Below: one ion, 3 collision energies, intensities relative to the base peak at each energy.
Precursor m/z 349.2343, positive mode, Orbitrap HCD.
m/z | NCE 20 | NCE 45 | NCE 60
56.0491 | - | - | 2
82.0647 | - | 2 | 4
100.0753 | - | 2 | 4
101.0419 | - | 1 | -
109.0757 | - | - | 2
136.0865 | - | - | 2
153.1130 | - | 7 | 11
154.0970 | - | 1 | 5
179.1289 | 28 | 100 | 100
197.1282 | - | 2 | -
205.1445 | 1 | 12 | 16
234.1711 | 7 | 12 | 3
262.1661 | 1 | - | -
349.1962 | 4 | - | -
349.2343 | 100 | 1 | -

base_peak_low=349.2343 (C17H29N6O2+); base_peak_high=179.1289 (C9H15N4+)
- Adduct: [M+H]+
- Candidate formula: C17H28N6O2
- Compound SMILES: Cc1cc(N(C)C)nc(N2CCN(CC(=O)N3CCOCC3)CC2)n1
